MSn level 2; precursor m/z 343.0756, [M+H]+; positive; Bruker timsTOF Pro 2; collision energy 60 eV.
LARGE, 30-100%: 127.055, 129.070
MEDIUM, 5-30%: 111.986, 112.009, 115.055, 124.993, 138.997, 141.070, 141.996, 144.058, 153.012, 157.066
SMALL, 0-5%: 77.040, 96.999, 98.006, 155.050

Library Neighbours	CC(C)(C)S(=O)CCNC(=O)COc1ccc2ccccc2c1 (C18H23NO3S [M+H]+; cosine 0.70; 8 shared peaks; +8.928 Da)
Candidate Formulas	C17H14N2O4S (+2.6 ppm), C7H18ClF2N4O5P (+3.5 ppm), C13H14N2O9 (-4.7 ppm), C19H15ClO4 (+7.1 ppm), C9H13ClF2N6O4 (+8.3 ppm); 112 CHNOPSFCl formulas within 10 ppm
Formula	C17H14N2O4S
Precursor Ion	C17H15N2O4S+
Groups	carboxylic acid; amide; benzene ring; thiazole
Smiles	O=C(COc1cccc2ccccc12)NCc1nc(C(=O)O)cs1
